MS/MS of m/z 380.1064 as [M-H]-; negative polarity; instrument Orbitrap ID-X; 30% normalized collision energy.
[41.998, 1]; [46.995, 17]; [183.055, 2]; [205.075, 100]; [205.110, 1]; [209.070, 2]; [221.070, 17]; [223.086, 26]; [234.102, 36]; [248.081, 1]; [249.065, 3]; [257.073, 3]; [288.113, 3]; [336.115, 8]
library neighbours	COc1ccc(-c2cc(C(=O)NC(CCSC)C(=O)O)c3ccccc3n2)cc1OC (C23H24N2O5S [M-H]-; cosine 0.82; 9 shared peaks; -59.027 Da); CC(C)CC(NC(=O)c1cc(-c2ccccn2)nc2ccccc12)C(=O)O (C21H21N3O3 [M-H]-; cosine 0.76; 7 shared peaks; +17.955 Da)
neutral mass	381.1147
candidate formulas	C13H22ClFN5O3P (+1.0 ppm), C11H19N5O10 (+1.3 ppm), C20H19N3O3S (-2.7 ppm); 68 CHNOPSFCl formulas within 5 ppm
formula	C20H19N3O3S
smiles	CSCCC(NC(=O)c1cc(-c2ccccn2)nc2ccccc12)C(=O)O
